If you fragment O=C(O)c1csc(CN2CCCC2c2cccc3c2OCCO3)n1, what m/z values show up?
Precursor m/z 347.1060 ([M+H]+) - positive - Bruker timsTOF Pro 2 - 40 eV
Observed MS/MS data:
below 5%:
145.065,133.065
5-30%:
201.091,111.985,174.068,117.070
above 30% of base peak:
149.060,189.092,218.118
